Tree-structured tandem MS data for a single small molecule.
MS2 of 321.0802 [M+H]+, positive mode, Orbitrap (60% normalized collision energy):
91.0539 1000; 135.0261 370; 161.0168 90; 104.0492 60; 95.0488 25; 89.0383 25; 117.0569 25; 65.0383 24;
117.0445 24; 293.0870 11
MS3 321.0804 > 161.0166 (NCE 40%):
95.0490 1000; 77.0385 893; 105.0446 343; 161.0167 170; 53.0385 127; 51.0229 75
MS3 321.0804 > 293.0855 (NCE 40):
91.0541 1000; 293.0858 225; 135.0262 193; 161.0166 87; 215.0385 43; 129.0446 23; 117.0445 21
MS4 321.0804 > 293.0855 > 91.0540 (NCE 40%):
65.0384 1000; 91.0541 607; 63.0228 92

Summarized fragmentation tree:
C17H13N4OS+ -(CO)-> C16H13N4S+ -(C9H6N4S)-> C7H7+
FORMULA	C17H12N4OS
SMILES	O=c1c(-c2ccccc2)nnc2sc(Cc3ccccc3)nn12
NAME	7-benzyl-3-phenyl-4H-[1,3,4]thiadiazolo[2,3-c][1,2,4]triazin-4-one
